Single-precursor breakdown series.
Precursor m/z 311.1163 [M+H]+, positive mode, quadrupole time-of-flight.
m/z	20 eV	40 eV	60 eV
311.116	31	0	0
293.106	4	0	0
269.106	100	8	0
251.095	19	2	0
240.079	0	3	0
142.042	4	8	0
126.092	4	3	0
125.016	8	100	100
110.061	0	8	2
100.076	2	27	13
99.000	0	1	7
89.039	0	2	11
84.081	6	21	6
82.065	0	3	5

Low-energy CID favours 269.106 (C13H18ClN2O2+), whereas high-energy CID favours 125.016 (C7H6Cl+).
Question: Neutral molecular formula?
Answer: C15H19ClN2O3
Question: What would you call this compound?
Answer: 1-acetyl-N-[(2-chlorophenyl)methyl]-3-hydroxypiperidine-3-carboxamide
Question: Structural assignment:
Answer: c1cccc(CNC(=O)C2(O)CCCN(C(C)=O)C2)c1Cl
